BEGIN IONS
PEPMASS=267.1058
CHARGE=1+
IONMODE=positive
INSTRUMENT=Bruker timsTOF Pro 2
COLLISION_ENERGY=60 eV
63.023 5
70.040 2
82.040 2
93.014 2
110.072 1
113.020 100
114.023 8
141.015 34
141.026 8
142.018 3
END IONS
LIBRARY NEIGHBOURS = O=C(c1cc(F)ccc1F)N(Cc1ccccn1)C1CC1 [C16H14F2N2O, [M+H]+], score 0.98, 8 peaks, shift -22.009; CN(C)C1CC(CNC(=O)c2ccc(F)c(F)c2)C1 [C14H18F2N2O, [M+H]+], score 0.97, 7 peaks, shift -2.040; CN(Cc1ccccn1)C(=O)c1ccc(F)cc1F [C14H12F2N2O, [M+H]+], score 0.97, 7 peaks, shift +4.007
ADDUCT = [M+H]+
FORMULA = C12H12F2N4O
FRAGMENTS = 141.015 C7H3F2O+, 113.020 C6H3F2+
SMILES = CCn1cnnc1CNC(=O)c1cc(F)ccc1F
